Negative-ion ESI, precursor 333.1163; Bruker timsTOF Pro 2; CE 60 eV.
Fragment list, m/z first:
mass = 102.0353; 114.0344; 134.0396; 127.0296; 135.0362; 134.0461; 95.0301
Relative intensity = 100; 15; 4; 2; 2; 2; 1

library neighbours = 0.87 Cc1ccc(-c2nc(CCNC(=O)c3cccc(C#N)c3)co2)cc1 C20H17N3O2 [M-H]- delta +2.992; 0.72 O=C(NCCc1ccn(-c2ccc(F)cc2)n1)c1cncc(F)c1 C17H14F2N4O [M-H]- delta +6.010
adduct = [M-H]-
formula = C19H15FN4O
smiles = N#Cc1ccc(C(=O)NCCc2ccn(-c3ccc(F)cc3)n2)cc1
